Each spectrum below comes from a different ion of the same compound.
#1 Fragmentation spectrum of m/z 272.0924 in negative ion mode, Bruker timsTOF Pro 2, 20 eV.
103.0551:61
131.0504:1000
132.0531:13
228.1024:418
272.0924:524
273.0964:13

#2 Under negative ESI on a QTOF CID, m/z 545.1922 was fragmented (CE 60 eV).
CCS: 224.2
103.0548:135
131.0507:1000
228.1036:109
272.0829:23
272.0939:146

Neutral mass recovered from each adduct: 273.0997 from 272.0924 as [M-H]-, 273.0997 from 545.1922 as [2M-H]-.
Formula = C15H15NO4
Fragments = from the [M-H]- precursor, 228.1024 C14H14NO2-; 131.0504 C9H7O-; 103.0551 C8H7-
Smiles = Cc1c(C(=O)N2CCC(C(=O)O)C2)oc2ccccc12
Name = 1-(3-methyl-1-benzofuran-2-carbonyl)pyrrolidine-3-carboxylic acid
